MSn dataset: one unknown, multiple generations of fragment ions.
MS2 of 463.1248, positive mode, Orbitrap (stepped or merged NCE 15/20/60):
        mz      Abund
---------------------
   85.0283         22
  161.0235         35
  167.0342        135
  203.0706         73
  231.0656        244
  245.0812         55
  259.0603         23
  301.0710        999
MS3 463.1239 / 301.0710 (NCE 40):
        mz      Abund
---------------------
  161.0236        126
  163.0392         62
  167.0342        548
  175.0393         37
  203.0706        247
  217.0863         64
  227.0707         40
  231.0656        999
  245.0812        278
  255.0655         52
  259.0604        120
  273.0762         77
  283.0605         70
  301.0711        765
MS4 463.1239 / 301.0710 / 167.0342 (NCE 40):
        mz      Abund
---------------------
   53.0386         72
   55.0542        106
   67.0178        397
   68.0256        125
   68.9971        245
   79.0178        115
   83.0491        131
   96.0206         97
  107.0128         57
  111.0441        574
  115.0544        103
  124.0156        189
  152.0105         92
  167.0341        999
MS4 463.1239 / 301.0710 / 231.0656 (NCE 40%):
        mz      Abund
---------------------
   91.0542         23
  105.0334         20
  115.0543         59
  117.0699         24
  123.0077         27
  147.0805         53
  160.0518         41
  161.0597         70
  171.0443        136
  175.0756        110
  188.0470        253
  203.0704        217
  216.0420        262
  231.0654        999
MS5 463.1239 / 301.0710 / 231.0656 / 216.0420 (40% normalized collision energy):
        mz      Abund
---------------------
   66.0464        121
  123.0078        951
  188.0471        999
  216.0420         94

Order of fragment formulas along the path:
C22H23O11+, minus C6H10O5 gives C16H13O6+, minus C8H6O2 gives C8H7O4+
1. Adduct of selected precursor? [M+H]+
2. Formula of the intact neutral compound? C22H22O11
3. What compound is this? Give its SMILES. COc1cc(O)c2c(=O)c(-c3ccc(O)cc3OC3OC(CO)C(O)C(O)C3O)coc2c1
